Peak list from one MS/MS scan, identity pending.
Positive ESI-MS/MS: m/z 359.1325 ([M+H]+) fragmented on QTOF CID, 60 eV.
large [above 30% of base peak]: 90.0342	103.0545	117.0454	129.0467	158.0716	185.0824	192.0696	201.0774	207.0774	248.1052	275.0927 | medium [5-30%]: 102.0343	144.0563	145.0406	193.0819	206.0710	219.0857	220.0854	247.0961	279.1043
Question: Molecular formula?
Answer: C18H16F2N4O2
Question: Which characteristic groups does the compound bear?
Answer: amide, methoxy, benzene ring
Question: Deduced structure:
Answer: COc1ccc(C(F)(F)C(=O)Nc2cccc(-c3n[nH]c(C)n3)c2)cc1
